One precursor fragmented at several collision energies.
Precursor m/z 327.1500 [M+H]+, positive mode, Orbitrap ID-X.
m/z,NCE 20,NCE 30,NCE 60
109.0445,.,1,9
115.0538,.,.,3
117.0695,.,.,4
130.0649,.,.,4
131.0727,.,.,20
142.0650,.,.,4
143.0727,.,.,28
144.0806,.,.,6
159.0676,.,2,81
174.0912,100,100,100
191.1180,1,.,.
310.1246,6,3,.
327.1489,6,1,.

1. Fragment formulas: 174.0912 C11H12NO+; 159.0676 C10H9NO+; 143.0727 C10H9N+; 131.0727 C9H9N+
2. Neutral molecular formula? C19H19FN2O2
3. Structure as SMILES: COc1ccc2[nH]cc(CCNC(=O)Cc3ccc(F)cc3)c2c1
